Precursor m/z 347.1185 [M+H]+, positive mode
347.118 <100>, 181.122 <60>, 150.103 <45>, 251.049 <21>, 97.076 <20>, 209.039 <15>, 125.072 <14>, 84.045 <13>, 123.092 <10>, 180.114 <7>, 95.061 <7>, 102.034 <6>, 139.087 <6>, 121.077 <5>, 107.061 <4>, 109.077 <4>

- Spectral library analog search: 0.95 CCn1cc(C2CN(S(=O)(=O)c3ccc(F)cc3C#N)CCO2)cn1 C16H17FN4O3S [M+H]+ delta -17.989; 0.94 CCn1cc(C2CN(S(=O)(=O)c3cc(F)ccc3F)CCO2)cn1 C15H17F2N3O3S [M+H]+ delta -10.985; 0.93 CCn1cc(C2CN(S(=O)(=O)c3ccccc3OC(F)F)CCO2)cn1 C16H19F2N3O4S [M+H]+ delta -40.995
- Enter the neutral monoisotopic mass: 346.1100
- Neutral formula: C16H18N4O3S
- Which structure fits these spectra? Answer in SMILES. CCn1cc(C2CN(S(=O)(=O)c3ccccc3C#N)CCO2)cn1
- Instrument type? Bruker timsTOF Pro 2
- Energy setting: 20/40/60 eV combined
- CCS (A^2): 176.8
